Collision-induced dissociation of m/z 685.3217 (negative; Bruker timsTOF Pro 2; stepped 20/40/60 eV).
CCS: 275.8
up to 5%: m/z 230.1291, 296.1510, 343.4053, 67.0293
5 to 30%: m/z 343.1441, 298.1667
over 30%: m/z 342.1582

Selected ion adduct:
[2M-H]-
Anyone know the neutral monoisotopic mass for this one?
343.1644
What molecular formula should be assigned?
C17H21N5O3
Annotated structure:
Cn1nc(C(=O)N2CCC(n3cc(C(=O)O)cn3)CC2)cc1C1CC1
